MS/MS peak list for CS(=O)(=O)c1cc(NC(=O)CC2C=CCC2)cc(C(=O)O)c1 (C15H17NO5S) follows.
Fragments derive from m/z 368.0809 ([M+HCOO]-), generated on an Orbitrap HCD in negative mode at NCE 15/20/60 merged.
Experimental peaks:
- +++ (>30%): 322.075 [C15H16NO5S-] 78.985 [CH3O2S-]
- ++ (5-30%): 278.085 [C14H16NO3S-] 63.962 [O2S-]
- + (<5%): 198.092 [C13H12NO-] 170.028 [C7H8NO2S-] 61.988
